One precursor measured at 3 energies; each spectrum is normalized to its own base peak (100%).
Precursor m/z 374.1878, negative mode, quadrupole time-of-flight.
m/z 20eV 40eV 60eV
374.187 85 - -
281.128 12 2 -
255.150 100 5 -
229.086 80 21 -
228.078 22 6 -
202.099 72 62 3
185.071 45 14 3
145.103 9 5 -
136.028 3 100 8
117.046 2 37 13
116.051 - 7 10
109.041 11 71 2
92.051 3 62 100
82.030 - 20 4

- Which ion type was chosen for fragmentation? [M-H]-
- Base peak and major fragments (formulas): 281.128 C17H17N2O2-, 229.086 C12H11N3O2-, 228.078 C12H10N3O2-, 202.099 C11H12N3O-, 185.071 C11H9N2O-, 136.028 C6H4N2O2-, 116.051 C8H6N-, 109.041 C5H5N2O-
- Proposed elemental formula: C23H25N3O2
- Structure, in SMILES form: Cc1ccc(C(C(=O)NCc2cc(=O)n(-c3ccccc3)n2C)C2CC2)cc1
